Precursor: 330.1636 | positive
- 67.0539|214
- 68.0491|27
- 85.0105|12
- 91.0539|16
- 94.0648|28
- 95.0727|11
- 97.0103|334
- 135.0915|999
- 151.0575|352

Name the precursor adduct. [M+H]+. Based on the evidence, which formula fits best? C18H23N3OS. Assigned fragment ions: 151.0575 C9H11S+, 135.0915 C8H11N2+, 97.0103 C5H5S+. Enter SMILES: Cn1nc(CNC(=O)C2(c3cccs3)CCCC2)cc1C1CC1. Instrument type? Orbitrap ID-X. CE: NCE 60%.
